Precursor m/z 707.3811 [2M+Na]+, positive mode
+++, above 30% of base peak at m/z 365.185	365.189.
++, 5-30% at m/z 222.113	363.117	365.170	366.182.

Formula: C20H26N2O3
Groups: amide, benzene ring, morpholine
Name: 3-(3,5-dimethyl-1,2-oxazol-4-yl)-1-(3,5-dimethyl-2-phenylmorpholin-4-yl)propan-1-one
Smiles: Cc1noc(C)c1CCC(=O)N1C(C)COC(c2ccccc2)C1C
Instrument: Bruker timsTOF Pro 2
Collision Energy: 20 eV
